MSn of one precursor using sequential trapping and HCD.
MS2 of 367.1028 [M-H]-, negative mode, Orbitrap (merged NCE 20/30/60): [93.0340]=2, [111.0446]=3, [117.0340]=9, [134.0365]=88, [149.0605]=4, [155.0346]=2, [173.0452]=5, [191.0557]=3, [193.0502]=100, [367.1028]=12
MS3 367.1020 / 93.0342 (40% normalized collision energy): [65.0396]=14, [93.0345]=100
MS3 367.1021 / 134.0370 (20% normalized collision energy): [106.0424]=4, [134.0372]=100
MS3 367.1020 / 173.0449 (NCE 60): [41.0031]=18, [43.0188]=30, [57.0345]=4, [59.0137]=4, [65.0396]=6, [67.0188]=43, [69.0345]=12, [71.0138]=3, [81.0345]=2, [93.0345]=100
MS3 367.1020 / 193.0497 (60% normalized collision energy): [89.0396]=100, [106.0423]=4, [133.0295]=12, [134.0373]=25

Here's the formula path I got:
C17H19O9-, minus C11H14O8 gives C6H5O-
C17H19O9-, minus C9H13O7 gives C8H6O2-
C17H19O9-, minus C10H10O4 gives C7H9O5-
C17H19O9-, minus C7H10O5 gives C10H9O4-
1. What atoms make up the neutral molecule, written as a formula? C17H20O9
2. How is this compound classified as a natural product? Shikimates and Phenylpropanoids; Phenylpropanoids (C6-C3)
3. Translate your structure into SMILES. COc1cc(C=CC(=O)OC2CC(O)(C(=O)O)CC(O)C2O)ccc1O
4. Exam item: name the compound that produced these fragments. 3-Feruloylquinic acid
5. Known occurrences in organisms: Coffea canephora, Artemisia annua, Prunus cerasus and 19 more
